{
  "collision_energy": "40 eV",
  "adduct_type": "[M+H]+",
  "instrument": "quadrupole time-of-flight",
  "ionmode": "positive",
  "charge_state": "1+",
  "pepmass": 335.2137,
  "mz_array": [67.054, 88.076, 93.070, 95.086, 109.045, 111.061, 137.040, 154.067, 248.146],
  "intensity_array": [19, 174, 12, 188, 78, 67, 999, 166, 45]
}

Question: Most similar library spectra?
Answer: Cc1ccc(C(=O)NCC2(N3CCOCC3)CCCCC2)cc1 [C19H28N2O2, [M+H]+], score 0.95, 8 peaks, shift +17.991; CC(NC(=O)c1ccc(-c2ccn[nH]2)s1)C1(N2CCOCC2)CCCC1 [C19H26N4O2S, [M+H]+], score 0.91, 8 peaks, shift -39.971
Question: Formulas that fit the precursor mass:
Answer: C21H31ClO (+0.2 ppm), C19H27FN2O2 (+2.3 ppm), C22H26N2O (+5.7 ppm), C14H27F5N2O (+6.2 ppm), C17H35O2PS (-9.3 ppm); 22 CHNOPSFCl formulas within 10 ppm
Question: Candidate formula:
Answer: C19H27FN2O2
Question: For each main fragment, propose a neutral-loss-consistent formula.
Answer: 137.040 C8H6FO+; 95.086 C7H11+; 88.076 C4H10NO+
Question: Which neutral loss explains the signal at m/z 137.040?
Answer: C11H22N2O
Question: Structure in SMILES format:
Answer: c1cc(C)c(F)cc1C(=O)NCC1(N2CCOCC2)CCCCC1
